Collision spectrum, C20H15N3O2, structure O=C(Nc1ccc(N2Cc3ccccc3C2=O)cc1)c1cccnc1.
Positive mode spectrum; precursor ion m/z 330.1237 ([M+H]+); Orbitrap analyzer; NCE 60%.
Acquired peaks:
dominant: 78.034 / 106.028
intermediate: 80.049 / 96.044 / 180.081 / 197.071 / 208.076 / 251.082
